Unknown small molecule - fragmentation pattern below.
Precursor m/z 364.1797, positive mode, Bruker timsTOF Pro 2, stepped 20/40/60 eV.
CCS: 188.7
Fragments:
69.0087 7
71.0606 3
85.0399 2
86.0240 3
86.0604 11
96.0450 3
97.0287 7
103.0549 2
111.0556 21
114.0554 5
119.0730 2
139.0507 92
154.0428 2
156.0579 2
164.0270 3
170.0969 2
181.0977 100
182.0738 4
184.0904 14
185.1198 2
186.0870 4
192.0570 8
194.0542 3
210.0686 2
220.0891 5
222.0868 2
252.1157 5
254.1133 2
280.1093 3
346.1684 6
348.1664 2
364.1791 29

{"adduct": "[M+H]+", "neutral_mass": "363.1714", "precursor_ion": "C19H27ClN3O2+", "fragments": "346.1684 C19H25ClN3O+, 192.0570 C11H11ClN+, 184.0904 C10H15ClN+, 181.0977 C9H13N2O2+, 139.0507 C6H7N2O2+, 111.0556 C5H7N2O+, 86.0604 C4H8NO+, 69.0087 C2HN2O+", "neutral_losses": "H2O (water) to 346.1684", "formula": "C19H26ClN3O2", "rdbe": "8", "groups": "amide; benzene ring; aryl chloride", "smiles": "CCc1ccc(Cl)c(CC)c1NC(=O)CCCc1nc(C(C)C)no1"}
